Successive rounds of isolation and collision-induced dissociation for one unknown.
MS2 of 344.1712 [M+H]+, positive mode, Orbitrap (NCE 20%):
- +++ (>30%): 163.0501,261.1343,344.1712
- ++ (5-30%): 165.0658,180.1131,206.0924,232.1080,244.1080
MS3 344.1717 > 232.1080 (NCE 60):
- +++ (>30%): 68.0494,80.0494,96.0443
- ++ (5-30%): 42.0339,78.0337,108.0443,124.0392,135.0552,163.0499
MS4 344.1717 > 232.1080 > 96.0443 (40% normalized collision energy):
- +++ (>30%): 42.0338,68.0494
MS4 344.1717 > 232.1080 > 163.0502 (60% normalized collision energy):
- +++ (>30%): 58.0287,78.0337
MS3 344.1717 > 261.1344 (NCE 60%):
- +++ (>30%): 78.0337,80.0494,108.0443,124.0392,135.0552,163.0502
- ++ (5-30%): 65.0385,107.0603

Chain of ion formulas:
C17H22N5O3+ -(C5H8N2O)-> C12H14N3O2+ -(C7H8N2O)-> C5H6NO+
C17H22N5O3+ -(C5H8N2O)-> C12H14N3O2+ -(C4H7N)-> C8H7N2O2+
C17H22N5O3+ -(C4H5NO)-> C13H17N4O2+
Candidate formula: C17H21N5O3
2D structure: CNC(=O)c1ccc(C(=O)N2CCN(Cc3cc(C)no3)CC2)cn1
